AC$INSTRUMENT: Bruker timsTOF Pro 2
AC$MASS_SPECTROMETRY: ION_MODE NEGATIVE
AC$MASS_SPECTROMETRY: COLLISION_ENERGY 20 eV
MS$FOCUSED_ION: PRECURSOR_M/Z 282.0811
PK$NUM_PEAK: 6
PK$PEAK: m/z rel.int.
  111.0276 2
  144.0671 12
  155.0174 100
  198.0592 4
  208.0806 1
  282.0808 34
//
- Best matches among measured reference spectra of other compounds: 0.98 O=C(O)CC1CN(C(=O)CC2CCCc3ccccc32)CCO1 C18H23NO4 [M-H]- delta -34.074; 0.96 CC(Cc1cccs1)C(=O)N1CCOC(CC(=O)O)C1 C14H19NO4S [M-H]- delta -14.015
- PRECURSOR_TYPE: [M-H]-
- Possible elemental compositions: C13H17NO4S (+1.9 ppm), C10H16ClF2N3O2 (-5.4 ppm), C10H15F2NO6 (+5.8 ppm), C12H20Cl2FNO (-7.8 ppm), C13H18ClN3S (-9.3 ppm); 27 CHNOPSFCl formulas within 10 ppm
- From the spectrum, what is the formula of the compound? C13H17NO4S
- Assign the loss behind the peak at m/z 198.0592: C4H4O2
- Identify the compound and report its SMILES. O=C(O)CC1CN(C(=O)CCc2cccs2)CCO1
